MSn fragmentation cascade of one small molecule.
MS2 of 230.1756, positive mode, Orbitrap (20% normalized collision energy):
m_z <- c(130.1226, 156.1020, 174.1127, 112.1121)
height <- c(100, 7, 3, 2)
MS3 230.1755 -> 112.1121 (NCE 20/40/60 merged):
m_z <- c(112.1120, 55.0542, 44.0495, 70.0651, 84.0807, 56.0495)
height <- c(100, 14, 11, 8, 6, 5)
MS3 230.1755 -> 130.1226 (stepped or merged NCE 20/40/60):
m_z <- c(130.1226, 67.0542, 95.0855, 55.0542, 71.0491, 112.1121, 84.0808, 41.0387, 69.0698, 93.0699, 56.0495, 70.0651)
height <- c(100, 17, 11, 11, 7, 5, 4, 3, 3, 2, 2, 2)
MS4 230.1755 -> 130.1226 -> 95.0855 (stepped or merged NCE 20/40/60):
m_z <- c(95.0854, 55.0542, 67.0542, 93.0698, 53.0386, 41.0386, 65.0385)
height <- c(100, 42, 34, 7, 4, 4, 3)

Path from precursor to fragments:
C12H24NO3+ -(C5H10O3)-> C7H14N+
C12H24NO3+ -(C5H8O2)-> C7H16NO+ -(H5NO)-> C7H11+
- Precursor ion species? [M+H]+
- Top-ranked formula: C12H23NO3
- Translate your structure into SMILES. N1(C(=O)OC(C)CC)CCCCC1CCO
- Compound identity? Icaridin
